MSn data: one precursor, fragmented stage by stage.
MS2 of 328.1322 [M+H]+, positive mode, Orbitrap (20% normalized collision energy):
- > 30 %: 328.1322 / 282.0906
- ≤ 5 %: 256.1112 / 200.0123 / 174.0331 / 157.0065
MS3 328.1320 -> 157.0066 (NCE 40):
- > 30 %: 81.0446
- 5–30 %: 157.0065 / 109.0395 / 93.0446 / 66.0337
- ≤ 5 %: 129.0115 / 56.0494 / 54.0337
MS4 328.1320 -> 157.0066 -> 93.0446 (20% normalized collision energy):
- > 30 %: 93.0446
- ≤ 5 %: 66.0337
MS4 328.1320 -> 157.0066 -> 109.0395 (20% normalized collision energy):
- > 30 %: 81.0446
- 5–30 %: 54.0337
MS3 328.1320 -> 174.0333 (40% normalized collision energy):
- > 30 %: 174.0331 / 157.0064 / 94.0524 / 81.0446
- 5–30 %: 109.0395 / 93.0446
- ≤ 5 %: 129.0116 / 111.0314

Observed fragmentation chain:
C14H22N3O4S+ -(C9H17NO2)-> C5H5N2O2S+ -(O2S)-> C5H5N2+
C14H22N3O4S+ -(C9H17NO2)-> C5H5N2O2S+ -(OS)-> C5H5N2O+
C14H22N3O4S+ -(C9H14O2)-> C5H8N3O2S+
Question: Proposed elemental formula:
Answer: C14H21N3O4S
Question: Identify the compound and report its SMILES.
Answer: CCOC(=O)NS(=O)(=O)c1cnccc1NC1CCCCC1
Question: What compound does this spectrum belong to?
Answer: ethyl [4-(cyclohexylamino)-3-pyridinyl]sulfonylcarbamate
